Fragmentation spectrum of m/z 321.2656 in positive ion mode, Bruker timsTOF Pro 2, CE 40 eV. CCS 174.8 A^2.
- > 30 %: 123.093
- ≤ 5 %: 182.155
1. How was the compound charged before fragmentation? [M+H]+
2. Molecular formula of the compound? C18H32N4O
3. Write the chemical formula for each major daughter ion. 123.093 C7H11N2+
4. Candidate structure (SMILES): Cc1nn(C)c(C)c1CNCC1(N2CCCCC2)CCOCC1
5. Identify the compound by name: {[4-(piperidin-1-yl)oxan-4-yl]methyl}[(1,3,5-trimethyl-1H-pyrazol-4-yl)methyl]amine
